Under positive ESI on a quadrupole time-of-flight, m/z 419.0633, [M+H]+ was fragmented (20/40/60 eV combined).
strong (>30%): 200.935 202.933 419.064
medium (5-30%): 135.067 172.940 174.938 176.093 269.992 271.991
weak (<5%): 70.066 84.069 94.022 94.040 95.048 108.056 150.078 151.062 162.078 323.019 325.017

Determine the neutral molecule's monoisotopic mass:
418.0553
Write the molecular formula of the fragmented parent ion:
C17H17BrFN6O+
Write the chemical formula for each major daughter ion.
269.992 C11H10BrFNO+; 200.935 C7H3BrFO+; 176.093 C8H10N5+; 172.940 C6H3BrF+; 135.067 C6H7N4+
Fragment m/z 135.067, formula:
C6H7N4+
Precursor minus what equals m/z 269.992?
C6H7N5
From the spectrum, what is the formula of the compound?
C17H16BrFN6O
How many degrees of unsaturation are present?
12
Does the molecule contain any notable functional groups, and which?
amide; benzene ring; piperazine; aryl fluoride; aryl bromide
Report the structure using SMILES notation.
n1nc2ccc(N3CCN(C(=O)c4ccc(Br)cc4F)CC3)nn2c1C
